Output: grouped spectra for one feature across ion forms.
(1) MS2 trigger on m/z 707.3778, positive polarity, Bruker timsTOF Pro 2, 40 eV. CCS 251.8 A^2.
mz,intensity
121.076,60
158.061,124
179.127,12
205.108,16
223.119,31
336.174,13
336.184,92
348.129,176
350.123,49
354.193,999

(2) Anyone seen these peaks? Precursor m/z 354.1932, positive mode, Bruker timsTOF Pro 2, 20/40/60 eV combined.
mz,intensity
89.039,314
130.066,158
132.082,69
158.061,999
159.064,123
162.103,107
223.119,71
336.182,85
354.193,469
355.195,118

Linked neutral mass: 353.1853 from 707.3778 as [2M+H]+, 353.1859 from 354.1932 as [M+H]+
Molecular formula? C19H23N5O2. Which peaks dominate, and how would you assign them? from the [2M+H]+ precursor, 354.193 C19H24N5O2+; 336.184 C19H22N5O+; 223.119 C10H15N4O2+; 158.061 C10H8NO+; 121.076 C7H9N2+. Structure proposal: Cn1cnnc1C1CC(O)C(CNC(=O)c2cc3ccccc3n2C)C1.
